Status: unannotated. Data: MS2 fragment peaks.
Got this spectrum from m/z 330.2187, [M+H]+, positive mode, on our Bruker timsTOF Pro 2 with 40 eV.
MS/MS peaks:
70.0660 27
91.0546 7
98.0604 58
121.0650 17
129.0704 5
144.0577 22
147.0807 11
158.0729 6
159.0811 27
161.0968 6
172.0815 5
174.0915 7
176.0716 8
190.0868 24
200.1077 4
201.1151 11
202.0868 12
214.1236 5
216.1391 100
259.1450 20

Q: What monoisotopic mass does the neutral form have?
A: 329.2103
Q: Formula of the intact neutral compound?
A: C19H27N3O2
Q: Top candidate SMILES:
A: c1ccc(C2C(NC(=O)N(C)CC=C)CCN2C2CC2)cc1OC
Q: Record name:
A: 1-[1-cyclopropyl-2-(3-methoxyphenyl)pyrrolidin-3-yl]-3-methyl-3-(prop-2-en-1-yl)urea
